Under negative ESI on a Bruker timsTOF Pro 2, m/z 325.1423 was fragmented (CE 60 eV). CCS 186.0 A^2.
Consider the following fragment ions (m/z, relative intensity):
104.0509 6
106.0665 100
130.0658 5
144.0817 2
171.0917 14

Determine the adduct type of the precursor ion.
[M-H]-
Possible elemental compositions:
C16H18N6O2 (+1.4 ppm), C13H24F2N2O3S (+6.2 ppm), C20H22O4 (-6.8 ppm), C24H19F (+7.7 ppm), C12H24ClFN4O3 (-7.7 ppm); 47 CHNOPSFCl formulas within 10 ppm
Empirical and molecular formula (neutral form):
C16H18N6O2
Assign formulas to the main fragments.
171.0917 C11H11N2-
Which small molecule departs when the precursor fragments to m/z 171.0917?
C5H6N4O2
Inferred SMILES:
Cc1ccc(-n2nc(C(=O)N(C)Cc3n[nH]c(=O)[nH]3)cc2C)cc1
